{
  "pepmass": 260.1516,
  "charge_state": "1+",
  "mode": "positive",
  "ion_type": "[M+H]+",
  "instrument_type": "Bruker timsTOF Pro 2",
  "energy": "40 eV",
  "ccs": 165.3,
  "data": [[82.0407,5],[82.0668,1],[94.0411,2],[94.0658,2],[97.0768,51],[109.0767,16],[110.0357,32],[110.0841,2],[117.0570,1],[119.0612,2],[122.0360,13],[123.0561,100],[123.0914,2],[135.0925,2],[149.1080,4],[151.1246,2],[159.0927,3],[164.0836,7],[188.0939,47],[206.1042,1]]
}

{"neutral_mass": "259.1433", "precursor_ion": "C13H18N5O+", "fragments": "188.0939 C9H10N5+; 164.0836 C8H10N3O+; 123.0561 C6H7N2O+; 122.0360 C5H4N3O+; 110.0357 C4H4N3O+; 109.0767 C6H9N2+; 97.0768 C5H9N2+; 82.0407 C3H4N3+", "formula": "C13H17N5O", "rdbe": "8", "groups": "amide; pyrazole", "smiles": "Cc1cc(C(=O)Nc2ccnn2CC2CC2)n(C)n1"}
